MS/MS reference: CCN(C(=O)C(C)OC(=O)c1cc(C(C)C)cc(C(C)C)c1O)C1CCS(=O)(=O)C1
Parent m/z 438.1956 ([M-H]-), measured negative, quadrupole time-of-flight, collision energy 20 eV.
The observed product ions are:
strong (>30%): 221.119 [C13H17O3-] 320.188 [C18H26NO4-] 438.196 [C22H32NO6S-]
medium (5-30%): 247.134 [C15H19O3-] 248.166 [C15H22NO2-]
weak (<5%): 89.025
Collision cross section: 207.6
